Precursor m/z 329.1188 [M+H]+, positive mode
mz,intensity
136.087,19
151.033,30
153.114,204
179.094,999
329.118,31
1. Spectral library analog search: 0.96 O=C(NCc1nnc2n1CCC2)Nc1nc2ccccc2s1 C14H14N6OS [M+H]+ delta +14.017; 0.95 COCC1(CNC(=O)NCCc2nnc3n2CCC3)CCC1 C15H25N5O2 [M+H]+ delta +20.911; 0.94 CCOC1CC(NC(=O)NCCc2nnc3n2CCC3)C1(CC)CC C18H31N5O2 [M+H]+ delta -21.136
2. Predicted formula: C15H16N6OS
3. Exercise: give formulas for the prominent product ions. 179.094 C8H11N4O+; 153.114 C7H13N4+
4. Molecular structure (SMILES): C1CCc2nnc(CNC(=O)Nc3nc4ccccc4s3)n2C1
5. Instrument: Bruker timsTOF Pro 2
6. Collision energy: 20 eV
7. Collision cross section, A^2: 181.7
